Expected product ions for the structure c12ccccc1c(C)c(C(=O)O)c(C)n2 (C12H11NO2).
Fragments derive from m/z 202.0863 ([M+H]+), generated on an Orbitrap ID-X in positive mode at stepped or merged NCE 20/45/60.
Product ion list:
202.086 100
184.076 30
158.096 5
156.081 27
155.073 2
154.065 4
145.065 3
143.073 2
141.057 2
129.070 28
128.062 19
115.054 3
